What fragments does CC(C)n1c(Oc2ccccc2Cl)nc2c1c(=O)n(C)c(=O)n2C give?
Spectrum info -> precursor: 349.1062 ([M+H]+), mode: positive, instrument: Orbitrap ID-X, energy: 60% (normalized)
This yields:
42.0336 (26), 67.0288 (16), 69.0443 (36), 122.0343 (16), 196.0587 (31), 222.0426 (100), 250.0375 (64), 307.0591 (33)
